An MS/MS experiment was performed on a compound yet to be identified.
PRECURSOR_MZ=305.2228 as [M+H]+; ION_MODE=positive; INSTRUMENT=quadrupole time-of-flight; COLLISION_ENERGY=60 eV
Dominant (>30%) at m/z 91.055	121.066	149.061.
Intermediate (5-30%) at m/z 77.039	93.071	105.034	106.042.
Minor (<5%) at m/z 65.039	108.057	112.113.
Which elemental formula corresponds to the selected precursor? C18H29N2O2+. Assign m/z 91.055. C7H7+. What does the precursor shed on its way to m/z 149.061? C9H20N2. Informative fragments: 105.034 = benzoyl, 77.039 = phenyl. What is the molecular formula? C18H28N2O2. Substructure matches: amide, methoxy, tertiary amine, benzene ring, piperidine. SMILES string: c1c(C(=O)NCCCN2CCCCC2C)ccc(C)c1OC.
